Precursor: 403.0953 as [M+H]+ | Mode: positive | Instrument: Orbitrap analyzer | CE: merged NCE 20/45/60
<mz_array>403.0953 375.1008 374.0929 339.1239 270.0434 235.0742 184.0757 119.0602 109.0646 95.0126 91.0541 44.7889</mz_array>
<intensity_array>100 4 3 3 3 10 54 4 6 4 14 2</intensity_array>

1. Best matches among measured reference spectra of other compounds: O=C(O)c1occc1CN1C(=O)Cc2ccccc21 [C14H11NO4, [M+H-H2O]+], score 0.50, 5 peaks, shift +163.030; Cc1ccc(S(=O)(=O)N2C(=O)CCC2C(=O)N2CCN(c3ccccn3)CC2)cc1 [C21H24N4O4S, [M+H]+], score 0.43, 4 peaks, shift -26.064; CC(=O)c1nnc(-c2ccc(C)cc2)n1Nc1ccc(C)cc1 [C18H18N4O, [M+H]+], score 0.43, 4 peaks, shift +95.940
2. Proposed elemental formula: C22H15ClN4O2
3. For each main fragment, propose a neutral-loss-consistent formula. 375.1008 C21H16ClN4O+; 339.1239 C21H15N4O+; 91.0541 C7H7+
4. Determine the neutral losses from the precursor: CO (carbon monoxide) to 375.1008
5. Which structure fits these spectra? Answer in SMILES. Cc1cccc(-n2c(-c3ccco3)nc3c(cnn3-c3ccccc3Cl)c2=O)c1
6. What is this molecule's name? 1-(2-chlorophenyl)-6-(2-furyl)-5-(3-methylphenyl)-1,5-dihydro-4H-pyrazolo[3,4-d]pyrimidin-4-one
